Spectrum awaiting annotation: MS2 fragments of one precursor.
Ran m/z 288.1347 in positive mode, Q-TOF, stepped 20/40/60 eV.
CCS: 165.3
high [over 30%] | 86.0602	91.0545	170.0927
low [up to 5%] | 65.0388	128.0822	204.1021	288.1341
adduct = [M+H]+
precursor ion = C15H18N3O3+
formula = C15H17N3O3
rdbe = 9
groups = amide, benzene ring, morpholine
smiles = Cc1nc(C2COCCN2C(=O)Cc2ccccc2)no1
